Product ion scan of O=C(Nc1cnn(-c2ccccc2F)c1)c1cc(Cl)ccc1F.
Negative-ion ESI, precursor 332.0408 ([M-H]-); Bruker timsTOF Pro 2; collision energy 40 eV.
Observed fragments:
[
	128.9912/100
	175.0313/13
	182.0352/10
]
CCS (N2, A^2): 176.5
